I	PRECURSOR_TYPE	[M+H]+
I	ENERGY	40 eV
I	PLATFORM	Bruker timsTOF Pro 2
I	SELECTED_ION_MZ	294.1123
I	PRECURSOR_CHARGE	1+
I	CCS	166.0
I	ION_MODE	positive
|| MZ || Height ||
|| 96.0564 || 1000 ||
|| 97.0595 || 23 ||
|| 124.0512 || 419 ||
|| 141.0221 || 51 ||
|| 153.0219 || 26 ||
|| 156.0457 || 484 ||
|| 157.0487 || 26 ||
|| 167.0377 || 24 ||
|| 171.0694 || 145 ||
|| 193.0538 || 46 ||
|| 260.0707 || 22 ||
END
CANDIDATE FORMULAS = C16H17F2NS (+0.2 ppm), C10H17ClFN5O2 (-1.6 ppm), C10H19N3O5S (+1.6 ppm), C13H16ClN5O (+2.3 ppm), C10H16FN3O6 (+9.2 ppm); 34 CHNOPSFCl formulas within 10 ppm
FORMULA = C13H16ClN5O
SMILES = C(Cc1nnc[nH]1)C(=O)Nc1cc(Cl)ccc1N(C)C
